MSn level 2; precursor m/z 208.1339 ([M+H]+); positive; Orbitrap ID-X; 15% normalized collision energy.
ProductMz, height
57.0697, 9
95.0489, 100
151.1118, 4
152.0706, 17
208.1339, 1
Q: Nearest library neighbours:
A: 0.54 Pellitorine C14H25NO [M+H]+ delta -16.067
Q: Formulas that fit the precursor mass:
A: C5H17N7S (0.0 ppm), C9H18FNO3 (-2.2 ppm), C12H17NO2 (+3.4 ppm)
Q: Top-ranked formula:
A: C12H17NO2
Q: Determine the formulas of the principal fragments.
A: 152.0706 C8H10NO2+; 151.1118 C10H15O+; 95.0489 C6H7O+; 57.0697 C4H9+
Q: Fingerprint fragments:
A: 57.0697 = butyl cation
Q: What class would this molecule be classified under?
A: Benzenoids > Benzene and substituted derivatives > Phenyl methylcarbamates
Q: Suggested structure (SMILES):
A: CCC(C)c1ccccc1OC(=O)NC
Q: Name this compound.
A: Fenobucarb
